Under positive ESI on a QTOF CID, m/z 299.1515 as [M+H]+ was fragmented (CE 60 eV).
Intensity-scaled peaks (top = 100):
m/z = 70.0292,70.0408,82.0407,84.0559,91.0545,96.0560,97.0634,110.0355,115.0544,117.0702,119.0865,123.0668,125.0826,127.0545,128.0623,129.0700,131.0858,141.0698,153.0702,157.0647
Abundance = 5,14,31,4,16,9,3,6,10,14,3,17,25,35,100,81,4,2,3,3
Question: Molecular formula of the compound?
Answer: C16H18N4O2
Question: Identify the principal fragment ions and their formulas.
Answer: 129.0700 C10H9+; 128.0623 C10H8+; 127.0545 C10H7+; 125.0826 C5H9N4+; 82.0407 C3H4N3+
Question: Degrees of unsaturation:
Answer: 10
Question: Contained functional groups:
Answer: amide; alcohol; benzene ring
Question: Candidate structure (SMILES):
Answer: O=C(N1CCn2cnnc2C1)C1(O)CCc2ccccc2C1
Question: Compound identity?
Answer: 2-{5H,6H,7H,8H-[1,2,4]triazolo[4,3-a]pyrazine-7-carbonyl}-1,2,3,4-tetrahydronaphthalen-2-ol
